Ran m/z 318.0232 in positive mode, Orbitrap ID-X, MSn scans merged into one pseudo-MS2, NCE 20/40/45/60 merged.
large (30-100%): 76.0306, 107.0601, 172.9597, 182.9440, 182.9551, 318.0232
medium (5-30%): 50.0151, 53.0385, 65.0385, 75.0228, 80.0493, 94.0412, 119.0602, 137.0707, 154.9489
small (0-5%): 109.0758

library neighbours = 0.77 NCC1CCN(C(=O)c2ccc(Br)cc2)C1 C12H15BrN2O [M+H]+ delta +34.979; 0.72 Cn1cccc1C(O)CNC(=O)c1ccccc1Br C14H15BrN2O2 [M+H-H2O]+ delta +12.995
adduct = [M+H]+
neutral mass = 317.0164
formula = C14H12BrN3O
rdbe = 10
smiles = O=C(c1cccc(Br)c1)N1CCc2ncncc2C1
